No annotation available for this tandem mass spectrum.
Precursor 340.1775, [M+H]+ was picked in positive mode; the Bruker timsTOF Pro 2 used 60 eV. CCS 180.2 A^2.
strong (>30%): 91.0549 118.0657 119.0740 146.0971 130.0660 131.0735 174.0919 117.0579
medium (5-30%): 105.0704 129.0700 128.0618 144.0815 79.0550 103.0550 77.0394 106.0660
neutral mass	339.1695
formula	C18H21N5O2
smiles	CNc1nc(C)cc(C(=O)NCc2cccc(N3CCCC3=O)c2)n1
name	6-methyl-2-(methylamino)-N-{[3-(2-oxopyrrolidin-1-yl)phenyl]methyl}pyrimidine-4-carboxamide
